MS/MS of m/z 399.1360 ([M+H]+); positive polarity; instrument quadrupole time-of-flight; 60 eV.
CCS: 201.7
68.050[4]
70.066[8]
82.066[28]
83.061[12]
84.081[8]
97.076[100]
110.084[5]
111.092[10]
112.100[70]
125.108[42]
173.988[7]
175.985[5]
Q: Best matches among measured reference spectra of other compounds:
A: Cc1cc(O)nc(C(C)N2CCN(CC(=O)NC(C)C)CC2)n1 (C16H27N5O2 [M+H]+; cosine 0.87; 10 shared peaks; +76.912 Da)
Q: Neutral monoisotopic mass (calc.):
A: 398.1276
Q: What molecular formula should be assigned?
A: C18H24Cl2N4O2
Q: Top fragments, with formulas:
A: 125.108 C7H13N2+, 112.100 C6H12N2+, 111.092 C6H11N2+, 97.076 C5H9N2+, 84.081 C5H10N+, 83.061 C4H7N2+, 82.066 C5H8N+, 70.066 C4H8N+
Q: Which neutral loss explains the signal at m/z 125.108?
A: C11H12Cl2N2O2
Q: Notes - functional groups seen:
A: amide, tertiary amine, benzene ring, piperazine, aryl chloride
Q: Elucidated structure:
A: CC(C(=O)NC1CC1)N1CCN(CC(=O)Nc2ccc(Cl)cc2Cl)CC1
